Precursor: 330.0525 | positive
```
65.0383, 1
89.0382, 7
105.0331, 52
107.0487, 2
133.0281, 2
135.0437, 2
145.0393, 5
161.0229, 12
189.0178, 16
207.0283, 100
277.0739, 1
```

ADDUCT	[M+H]+
FORMULA	C17H12ClNO4
GROUPS	amide; phenol; benzene ring; aryl chloride
SMILES	Cc1ccc(Cl)cc1NC(=O)c1cc2ccc(O)cc2oc1=O
INSTRUMENT	Orbitrap ID-X
COLLISION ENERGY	NCE 60
